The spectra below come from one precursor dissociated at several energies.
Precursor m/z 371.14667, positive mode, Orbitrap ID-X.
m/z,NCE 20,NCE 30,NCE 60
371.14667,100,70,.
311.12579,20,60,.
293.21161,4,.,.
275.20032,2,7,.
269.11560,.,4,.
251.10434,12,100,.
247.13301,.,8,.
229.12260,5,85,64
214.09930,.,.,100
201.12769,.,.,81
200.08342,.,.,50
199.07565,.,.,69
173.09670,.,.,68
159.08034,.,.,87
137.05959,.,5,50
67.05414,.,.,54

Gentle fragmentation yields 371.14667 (C19H24NaO6+) as the main ion, while stronger fragmentation makes 214.09930 (C14H14O2+) the main ion.
- Which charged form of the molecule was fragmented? [M+Na]+
- What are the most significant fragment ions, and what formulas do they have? 311.12579 C17H20NaO4+; 251.10434 C15H16NaO2+; 229.12260 C15H17O2+; 214.09930 C14H14O2+; 201.12769 C14H17O+; 200.08342 C13H12O2+; 199.07565 C13H11O2+; 173.09670 C12H13O+
- Which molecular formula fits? C19H24O6
- Top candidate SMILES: CC(=O)OC1CCC(C)C2(C)C(OC(C)=O)c3c(C)coc3C(=O)C12
